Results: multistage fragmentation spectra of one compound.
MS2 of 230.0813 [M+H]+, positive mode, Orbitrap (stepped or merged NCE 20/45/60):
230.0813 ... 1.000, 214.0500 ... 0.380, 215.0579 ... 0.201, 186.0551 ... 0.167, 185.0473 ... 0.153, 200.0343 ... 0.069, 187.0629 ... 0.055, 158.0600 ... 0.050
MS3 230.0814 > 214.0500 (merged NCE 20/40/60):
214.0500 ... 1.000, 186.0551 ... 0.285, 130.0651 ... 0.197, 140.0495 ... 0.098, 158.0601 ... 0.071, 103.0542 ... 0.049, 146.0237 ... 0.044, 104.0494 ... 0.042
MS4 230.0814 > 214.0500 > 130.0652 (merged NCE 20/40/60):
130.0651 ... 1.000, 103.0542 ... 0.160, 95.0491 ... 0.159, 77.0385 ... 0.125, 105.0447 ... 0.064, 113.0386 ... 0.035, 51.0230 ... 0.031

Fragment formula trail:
C13H12NO3+ -(CH4)-> C12H8NO3+
FORMULA	C13H11NO3
SMILES	c1cc(OC)cc2c(OC)c3ccoc3nc12
NAME	Pteleine
